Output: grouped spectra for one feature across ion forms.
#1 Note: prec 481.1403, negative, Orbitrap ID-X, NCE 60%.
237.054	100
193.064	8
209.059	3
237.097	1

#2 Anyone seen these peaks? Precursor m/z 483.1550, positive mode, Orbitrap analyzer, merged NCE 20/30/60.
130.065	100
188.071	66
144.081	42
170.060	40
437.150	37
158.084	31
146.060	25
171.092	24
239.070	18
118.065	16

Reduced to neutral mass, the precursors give 482.1476 from 481.1403 as [M-H]-; 482.1477 from 483.1550 as [M+H]+.
1. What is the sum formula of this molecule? C28H22N2O6
2. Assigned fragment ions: from the [M+H]+ precursor, 437.150 C27H21N2O4+, 188.071 C11H10NO2+, 170.060 C11H8NO+, 144.081 C10H10N+, 130.065 C9H8N+
3. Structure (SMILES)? O=C(COc1ccc2c(-c3ccccc3)cc(=O)oc2c1)NC(Cc1c[nH]c2ccccc12)C(=O)O
